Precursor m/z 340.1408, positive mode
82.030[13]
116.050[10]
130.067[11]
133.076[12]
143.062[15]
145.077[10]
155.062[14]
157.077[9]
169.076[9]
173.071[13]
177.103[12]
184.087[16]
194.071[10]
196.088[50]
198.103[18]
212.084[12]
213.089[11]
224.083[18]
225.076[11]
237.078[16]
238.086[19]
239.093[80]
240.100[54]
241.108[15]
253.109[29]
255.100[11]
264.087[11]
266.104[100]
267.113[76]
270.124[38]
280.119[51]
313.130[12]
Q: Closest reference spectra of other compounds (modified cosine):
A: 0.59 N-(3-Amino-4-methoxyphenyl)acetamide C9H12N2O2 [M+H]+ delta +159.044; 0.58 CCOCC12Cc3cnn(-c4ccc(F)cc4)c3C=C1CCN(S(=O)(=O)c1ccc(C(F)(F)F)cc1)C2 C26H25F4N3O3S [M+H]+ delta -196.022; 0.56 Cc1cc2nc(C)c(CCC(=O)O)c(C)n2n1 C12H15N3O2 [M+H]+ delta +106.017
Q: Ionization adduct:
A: [M+H]+
Q: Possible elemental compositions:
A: C17H17N5O3 (+1.1 ppm), C12H26ClN5S2 (+5.0 ppm), C14H23F2NO4S (+5.7 ppm), C7H18ClF4N9 (+7.5 ppm), C15H16F3N5O (+8.3 ppm); 49 CHNOPSFCl formulas within 10 ppm
Q: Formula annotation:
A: C17H17N5O3
Q: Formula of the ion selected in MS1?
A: C17H18N5O3+
Q: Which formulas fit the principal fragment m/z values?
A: 280.119 C15H14N5O+, 266.104 C14H12N5O+, 253.109 C14H13N4O+, 239.093 C13H11N4O+, 237.078 C13H9N4O+, 224.083 C13H10N3O+, 155.062 C10H7N2+, 143.062 C9H7N2+
Q: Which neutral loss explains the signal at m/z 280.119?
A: C2H4O2
Q: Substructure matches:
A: amide; methoxy; aniline nitrogen; benzene ring; pyrimidine
Q: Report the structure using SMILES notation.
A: COCC(=O)N1CCc2cc(Nc3ncnc4onc(C)c34)ccc21
Q: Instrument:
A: Bruker timsTOF Pro 2
Q: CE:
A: 40 eV
Q: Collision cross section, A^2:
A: 187.2
